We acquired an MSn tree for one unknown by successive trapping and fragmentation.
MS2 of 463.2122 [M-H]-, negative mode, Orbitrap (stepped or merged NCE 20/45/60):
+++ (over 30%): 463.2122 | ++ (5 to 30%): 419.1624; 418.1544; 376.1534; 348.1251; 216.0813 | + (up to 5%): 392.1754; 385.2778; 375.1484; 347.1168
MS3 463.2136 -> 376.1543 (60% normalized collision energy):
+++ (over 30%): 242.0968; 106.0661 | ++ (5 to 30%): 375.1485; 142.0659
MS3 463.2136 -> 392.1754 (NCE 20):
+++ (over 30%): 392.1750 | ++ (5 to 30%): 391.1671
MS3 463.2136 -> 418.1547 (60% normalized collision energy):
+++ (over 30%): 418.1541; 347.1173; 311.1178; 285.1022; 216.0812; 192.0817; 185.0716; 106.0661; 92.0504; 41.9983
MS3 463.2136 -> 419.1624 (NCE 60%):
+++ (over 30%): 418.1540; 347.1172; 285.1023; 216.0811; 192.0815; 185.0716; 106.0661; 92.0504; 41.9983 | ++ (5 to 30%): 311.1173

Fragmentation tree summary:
C29H27N4O2- -(C3H5NO)-> C26H22N3O-
C29H27N4O2- -(C2H7N)-> C27H20N3O2-
C29H27N4O2- -(C2H6N)-> C27H21N3O2-
Elemental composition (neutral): C29H28N4O2
Report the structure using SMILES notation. N(CC)C(=O)C#Cc1ccc2c(C(=Nc3ccc(CN(C)C)cc3)c3ccccc3)c(O)[nH]c2c1
